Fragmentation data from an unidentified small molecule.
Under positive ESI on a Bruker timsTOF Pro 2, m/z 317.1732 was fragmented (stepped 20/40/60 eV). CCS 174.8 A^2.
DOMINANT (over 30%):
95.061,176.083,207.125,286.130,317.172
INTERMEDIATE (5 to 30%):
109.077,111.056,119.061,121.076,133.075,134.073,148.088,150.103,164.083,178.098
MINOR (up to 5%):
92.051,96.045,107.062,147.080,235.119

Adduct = [M+H]+
Precursor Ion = C15H21N6O2+
Formula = C15H20N6O2
Rdbe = 9
Smiles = N(Cc1nc(C2CC2)no1)C1CC(=O)N(C)C1c1ccnn1C
